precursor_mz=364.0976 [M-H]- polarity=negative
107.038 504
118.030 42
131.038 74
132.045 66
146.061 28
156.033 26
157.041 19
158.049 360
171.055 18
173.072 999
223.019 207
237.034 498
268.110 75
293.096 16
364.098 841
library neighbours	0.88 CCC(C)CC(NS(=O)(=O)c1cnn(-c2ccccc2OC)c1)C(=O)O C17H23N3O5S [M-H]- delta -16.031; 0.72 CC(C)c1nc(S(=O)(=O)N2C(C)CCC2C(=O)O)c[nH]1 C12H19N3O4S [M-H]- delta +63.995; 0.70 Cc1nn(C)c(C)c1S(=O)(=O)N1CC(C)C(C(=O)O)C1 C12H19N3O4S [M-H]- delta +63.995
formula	C16H19N3O5S
smiles	c1nn(-c2ccccc2OC)cc1S(=O)(=O)N1CCCCC1C(=O)O
instrument	Bruker timsTOF Pro 2
collision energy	stepped 20/40/60 eV
ccs	181.0
